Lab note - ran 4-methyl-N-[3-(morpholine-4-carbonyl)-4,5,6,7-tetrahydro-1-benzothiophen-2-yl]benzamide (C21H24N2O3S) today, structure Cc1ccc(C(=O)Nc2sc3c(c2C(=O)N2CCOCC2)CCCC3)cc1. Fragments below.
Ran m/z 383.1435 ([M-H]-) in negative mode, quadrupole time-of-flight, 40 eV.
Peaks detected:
86.0621:12, 130.0509:6, 135.0454:10, 151.0471:8, 176.0186:3, 177.0254:5, 178.0327:19, 229.0973:16, 234.0928:10, 236.1082:8, 242.0629:3, 268.0439:14, 268.0793:5, 270.0956:67, 314.0855:7, 383.1443:100
